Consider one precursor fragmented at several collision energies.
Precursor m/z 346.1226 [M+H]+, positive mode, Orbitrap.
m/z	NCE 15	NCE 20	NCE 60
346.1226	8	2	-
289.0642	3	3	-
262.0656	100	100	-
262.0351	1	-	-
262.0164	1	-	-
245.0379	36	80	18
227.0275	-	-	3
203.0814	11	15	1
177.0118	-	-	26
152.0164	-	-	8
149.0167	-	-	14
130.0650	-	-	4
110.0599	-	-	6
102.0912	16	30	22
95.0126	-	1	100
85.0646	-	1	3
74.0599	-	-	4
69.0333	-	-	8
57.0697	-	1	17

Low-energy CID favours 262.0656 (C12H12N3O2S+), whereas high-energy CID favours 95.0126 (C5H3O2+).
For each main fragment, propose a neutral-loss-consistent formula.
262.0656 C12H12N3O2S+; 245.0379 C12H9N2O2S+; 203.0814 C11H11N2O2+; 177.0118 C8H5N2OS+; 149.0167 C7H5N2S+; 102.0912 C5H12NO+; 95.0126 C5H3O2+; 57.0697 C4H9+
Molecular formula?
C17H19N3O3S
What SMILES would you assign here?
CCCCC(=O)NC(=S)Nc1cccc(NC(=O)c2ccco2)c1
